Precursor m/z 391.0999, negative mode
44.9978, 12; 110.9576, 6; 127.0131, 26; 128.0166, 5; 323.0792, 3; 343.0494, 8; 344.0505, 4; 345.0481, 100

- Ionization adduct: [M+Cl]-
- Uncharged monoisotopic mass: 356.1307
- Formulas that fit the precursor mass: C18H20N4O2S (-0.6 ppm), C9H22FN8O2PS (-0.9 ppm), C26H16N2 (-2.4 ppm), C13H20F4N4OS (+3.1 ppm); 39 CHNOPSFCl formulas within 5 ppm
- Formula: C18H20N4O2S
- Best-matching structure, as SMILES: CN(C1CCN(c2ccc(C#N)nc2)C1)S(=O)(=O)Cc1ccccc1
- Instrument: Orbitrap ID-X
- Collision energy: NCE 20%
